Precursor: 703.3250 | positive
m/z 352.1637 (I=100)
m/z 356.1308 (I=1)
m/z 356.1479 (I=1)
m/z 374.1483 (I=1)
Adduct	[2M+H]+
Formula	C20H21N3O3
Precursor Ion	C40H43N6O6+
Fragments	352.1637 C20H22N3O3+
Instrument	Bruker timsTOF Pro 2
Collision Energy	40 eV
Ccs	268.2
